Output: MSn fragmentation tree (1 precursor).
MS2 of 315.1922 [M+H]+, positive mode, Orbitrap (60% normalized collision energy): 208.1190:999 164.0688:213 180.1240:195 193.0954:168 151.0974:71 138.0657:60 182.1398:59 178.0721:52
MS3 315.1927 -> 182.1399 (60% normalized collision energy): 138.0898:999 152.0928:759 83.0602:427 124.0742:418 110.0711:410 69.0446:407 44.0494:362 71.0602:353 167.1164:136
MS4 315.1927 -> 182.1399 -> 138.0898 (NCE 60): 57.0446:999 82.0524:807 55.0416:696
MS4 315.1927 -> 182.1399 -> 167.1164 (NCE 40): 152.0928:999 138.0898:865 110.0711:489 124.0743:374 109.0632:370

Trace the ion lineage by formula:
C16H23N6O+ -(C8H7NO)-> C8H16N5+ -(C2H6N)-> C6H10N4+
C16H23N6O+ -(C8H7NO)-> C8H16N5+ -(CH3)-> C7H13N5+
What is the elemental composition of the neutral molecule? C16H22N6O
Annotation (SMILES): Cc1ccccc1NC(=O)Nc1cnc(N(C)C)nc1N(C)C
